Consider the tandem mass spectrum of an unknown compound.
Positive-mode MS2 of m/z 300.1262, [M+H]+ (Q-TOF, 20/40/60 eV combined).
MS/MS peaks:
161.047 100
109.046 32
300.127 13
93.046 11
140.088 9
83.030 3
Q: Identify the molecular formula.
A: C15H14FN5O
Q: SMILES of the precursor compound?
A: N(C(=O)N(C)Cc1ccccc1F)c1nnc2ccccn12
